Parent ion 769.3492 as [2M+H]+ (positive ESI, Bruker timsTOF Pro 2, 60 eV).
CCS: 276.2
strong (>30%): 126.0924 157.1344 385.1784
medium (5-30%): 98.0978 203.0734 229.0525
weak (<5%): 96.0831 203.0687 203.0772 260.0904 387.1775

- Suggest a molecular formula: C19H21FN6O2
- Can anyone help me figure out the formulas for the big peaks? 385.1784 C19H22FN6O2+; 157.1344 C8H17N2O+; 126.0924 C7H12NO+
- Putative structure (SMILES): CN(C(=O)Nc1ccn(-c2cccc(F)c2C#N)n1)C1CCN2CCOC1C2
